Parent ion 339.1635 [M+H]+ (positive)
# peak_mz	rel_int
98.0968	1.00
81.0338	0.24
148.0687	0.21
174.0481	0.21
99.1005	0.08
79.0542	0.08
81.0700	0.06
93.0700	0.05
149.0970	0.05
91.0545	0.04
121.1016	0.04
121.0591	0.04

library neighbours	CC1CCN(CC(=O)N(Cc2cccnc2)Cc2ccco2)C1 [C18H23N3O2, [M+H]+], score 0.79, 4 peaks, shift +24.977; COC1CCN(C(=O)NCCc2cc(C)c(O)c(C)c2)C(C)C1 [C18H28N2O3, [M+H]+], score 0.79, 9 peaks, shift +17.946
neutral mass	338.1554
candidate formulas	C16H20F2N4O2 (+2.3 ppm), C15H25ClF2N2O2 (-3.1 ppm), C14H26O9 (-4.3 ppm); 45 CHNOPSFCl formulas within 10 ppm
formula	C16H20F2N4O2
precursor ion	C16H21F2N4O2+
rdbe	8
smiles	c1ccc(C2CCCCCN2C(=O)Nc2cnn(CC(F)F)c2)o1
name	N-[1-(2,2-difluoroethyl)-1H-pyrazol-4-yl]-2-(furan-2-yl)azepane-1-carboxamide
instrument	Bruker timsTOF Pro 2
collision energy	40 eV
ccs	177.3
